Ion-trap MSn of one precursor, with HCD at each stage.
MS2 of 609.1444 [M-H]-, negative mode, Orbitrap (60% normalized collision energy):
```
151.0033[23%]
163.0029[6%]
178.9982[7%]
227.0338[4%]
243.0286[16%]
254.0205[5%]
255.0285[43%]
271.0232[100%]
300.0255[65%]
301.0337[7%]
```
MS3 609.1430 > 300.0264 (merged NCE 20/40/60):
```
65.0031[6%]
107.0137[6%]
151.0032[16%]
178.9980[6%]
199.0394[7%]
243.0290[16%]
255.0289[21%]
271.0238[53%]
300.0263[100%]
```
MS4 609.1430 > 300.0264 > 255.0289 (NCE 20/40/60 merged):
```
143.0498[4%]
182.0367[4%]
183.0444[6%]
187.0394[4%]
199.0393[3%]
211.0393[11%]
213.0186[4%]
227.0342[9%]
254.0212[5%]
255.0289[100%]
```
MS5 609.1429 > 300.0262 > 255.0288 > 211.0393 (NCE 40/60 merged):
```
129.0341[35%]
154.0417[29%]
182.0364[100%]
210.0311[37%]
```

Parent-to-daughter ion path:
C27H29O16- -(C12H21O9)-> C15H8O7- -(CHO2)-> C14H7O5- -(CO2)-> C13H7O3-
Empirical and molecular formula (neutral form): C27H30O16. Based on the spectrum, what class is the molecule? Flavonoids / Flavonoid glycosides. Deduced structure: CC1OC(OCC2OC(Oc3c(-c4ccc(O)c(O)c4)oc4cc(O)cc(O)c4c3=O)C(O)C(O)C2O)C(O)C(O)C1O. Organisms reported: Hypericum perforatum, Styphnolobium japonicum, Vitis vinifera, Ginkgo biloba and others.
